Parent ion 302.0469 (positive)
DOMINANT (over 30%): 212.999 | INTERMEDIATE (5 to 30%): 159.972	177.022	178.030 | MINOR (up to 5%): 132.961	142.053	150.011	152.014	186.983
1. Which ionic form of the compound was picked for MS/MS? [M+H]+
2. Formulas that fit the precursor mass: C7H12F5NO4S (-3.6 ppm), C12H13Cl2N3O2 (+3.8 ppm), C7H13ClFN5O3S (-5.1 ppm), C12H12FNO5S (-8.0 ppm), C17H13Cl2N (-9.6 ppm); 55 CHNOPSFCl formulas within 10 ppm
3. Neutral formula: C12H13Cl2N3O2
4. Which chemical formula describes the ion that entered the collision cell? C12H14Cl2N3O2+
5. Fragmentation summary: 212.999 C9H7Cl2N2+, 186.983 C7H5Cl2N2+, 177.022 C9H6ClN2+
6. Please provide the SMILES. c12cc(Cl)c(Cl)cc1nc(C(C)NC(=O)COC)[nH]2
7. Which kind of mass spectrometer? Bruker timsTOF Pro 2
8. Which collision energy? 40 eV
